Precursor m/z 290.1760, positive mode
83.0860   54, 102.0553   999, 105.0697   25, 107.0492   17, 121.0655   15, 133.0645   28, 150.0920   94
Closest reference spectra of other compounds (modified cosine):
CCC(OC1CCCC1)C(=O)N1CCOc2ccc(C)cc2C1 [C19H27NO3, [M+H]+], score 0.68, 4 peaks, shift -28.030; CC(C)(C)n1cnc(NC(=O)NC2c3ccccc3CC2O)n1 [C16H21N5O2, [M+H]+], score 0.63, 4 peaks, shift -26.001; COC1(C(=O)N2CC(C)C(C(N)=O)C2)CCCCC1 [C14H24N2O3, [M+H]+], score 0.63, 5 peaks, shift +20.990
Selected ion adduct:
[M+H]+
Neutral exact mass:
289.1678
Neutral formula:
C17H23NO3
Formula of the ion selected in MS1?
C17H24NO3+
Annotate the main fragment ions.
150.0920 C9H12NO+, 102.0553 C4H8NO2+, 83.0860 C6H11+
SMILES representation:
O=C(COC1CCCCC1)N1CCOc2ccccc2C1
Instrument:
Bruker timsTOF Pro 2
Which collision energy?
40 eV
Collision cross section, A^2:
170.8
